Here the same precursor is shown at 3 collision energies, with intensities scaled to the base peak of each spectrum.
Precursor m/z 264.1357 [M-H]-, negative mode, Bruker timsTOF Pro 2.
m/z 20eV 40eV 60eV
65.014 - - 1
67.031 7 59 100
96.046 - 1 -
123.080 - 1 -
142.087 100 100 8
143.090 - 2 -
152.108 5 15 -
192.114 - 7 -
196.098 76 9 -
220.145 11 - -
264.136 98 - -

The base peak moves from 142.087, C7H12NO2-, at the lowest energy to 67.031, C3H3N2-, at the highest.
1. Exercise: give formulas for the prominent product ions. 220.145 C12H18N3O-; 196.098 C10H14NO3-; 152.108 C9H14NO-; 142.087 C7H12NO2-; 67.031 C3H3N2-
2. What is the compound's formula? C13H19N3O3
3. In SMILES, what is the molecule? CC1CC(C(=O)O)CCN1C(=O)CCn1cccn1
4. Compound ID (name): rac-(2R,4R)-2-methyl-1-[3-(1H-pyrazol-1-yl)propanoyl]piperidine-4-carboxylic acid
